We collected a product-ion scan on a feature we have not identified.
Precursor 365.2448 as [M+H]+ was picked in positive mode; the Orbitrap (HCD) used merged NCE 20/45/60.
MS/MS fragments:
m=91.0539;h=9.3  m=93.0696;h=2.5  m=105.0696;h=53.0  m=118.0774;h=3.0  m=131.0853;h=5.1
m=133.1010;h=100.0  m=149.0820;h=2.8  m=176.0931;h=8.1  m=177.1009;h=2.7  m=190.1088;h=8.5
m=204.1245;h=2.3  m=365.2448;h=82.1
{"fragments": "190.1088 C9H12N5+; 176.0931 C8H10N5+; 133.1010 C10H13+; 131.0853 C10H11+; 105.0696 C8H9+; 91.0539 C7H7+", "formula": "C21H28N6", "rdbe": "11", "smiles": "CCc1nnc2cc(N3CCN(Cc4ccc(C(C)C)cc4)CC3)cnn12"}
